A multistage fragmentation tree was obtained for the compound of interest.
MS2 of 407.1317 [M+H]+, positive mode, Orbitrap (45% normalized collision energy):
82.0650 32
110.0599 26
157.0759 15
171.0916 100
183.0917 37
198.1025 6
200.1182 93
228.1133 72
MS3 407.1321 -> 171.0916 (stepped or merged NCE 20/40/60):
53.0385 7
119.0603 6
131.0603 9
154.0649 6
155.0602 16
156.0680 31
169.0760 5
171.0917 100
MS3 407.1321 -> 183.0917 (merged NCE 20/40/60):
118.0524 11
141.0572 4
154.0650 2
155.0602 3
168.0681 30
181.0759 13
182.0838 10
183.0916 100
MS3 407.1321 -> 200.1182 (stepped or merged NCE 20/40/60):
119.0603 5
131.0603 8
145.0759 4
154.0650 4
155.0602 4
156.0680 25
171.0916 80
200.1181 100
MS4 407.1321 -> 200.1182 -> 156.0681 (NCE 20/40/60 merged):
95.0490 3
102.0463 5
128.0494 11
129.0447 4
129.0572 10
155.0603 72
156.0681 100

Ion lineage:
C22H17F2N4O2+ -(C11H6F2N2O2)-> C11H11N2+
C22H17F2N4O2+ -(C10H6F2N2O2)-> C12H11N2+
C22H17F2N4O2+ -(C10H3F2NO2)-> C12H14N3+ -(C2H6N)-> C10H8N2+
Formula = C22H16F2N4O2
Smiles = C#Cc1cc(F)c(NC(=O)C(=O)N2CC=C(c3c[nH]c4ncccc34)CC2)c(F)c1
